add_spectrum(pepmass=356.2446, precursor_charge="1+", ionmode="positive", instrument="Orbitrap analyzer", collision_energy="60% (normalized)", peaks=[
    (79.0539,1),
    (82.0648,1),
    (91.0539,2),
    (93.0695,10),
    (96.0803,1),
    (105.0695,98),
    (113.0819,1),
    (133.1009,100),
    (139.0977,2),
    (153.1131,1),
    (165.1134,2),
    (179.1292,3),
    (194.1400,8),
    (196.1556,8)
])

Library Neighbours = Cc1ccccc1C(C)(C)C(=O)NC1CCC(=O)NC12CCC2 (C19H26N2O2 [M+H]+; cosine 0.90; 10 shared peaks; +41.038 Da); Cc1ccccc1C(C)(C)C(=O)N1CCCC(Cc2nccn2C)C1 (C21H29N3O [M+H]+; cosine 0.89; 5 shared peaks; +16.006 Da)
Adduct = [M+H]+
Formula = C20H29N5O
Fragments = 196.1556 C9H18N5+, 194.1400 C9H16N5+, 179.1292 C9H15N4+, 133.1009 C10H13+, 93.0695 C7H9+
Smiles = c1(C2CCN(C(=O)C(C)(C)c3ccc(C)cc3)CC2)nc(N(C)C)n[nH]1
